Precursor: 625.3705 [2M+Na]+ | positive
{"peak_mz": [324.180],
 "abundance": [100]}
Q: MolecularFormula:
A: C16H23N5O
Q: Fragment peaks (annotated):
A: 324.180 C16H23N5NaO+
Q: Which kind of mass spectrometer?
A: Bruker timsTOF Pro 2
Q: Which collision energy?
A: 20/40/60 eV combined
Q: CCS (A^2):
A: 236.8
